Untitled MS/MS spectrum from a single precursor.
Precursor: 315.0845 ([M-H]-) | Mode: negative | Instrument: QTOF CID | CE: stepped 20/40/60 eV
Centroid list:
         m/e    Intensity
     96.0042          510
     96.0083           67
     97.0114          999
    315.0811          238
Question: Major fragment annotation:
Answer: 97.0114 C5H5S-, 96.0042 C5H4S-
Question: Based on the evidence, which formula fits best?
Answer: C13H20N2O3S2
Question: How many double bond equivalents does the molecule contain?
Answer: 5
Question: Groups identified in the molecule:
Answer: amide, sulfonamide, piperidine, thiophene
Question: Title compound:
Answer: N-[1-(ethanesulfonyl)piperidin-4-yl]-2-(thiophen-2-yl)acetamide
Question: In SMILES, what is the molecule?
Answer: CCS(=O)(=O)N1CCC(NC(=O)Cc2cccs2)CC1
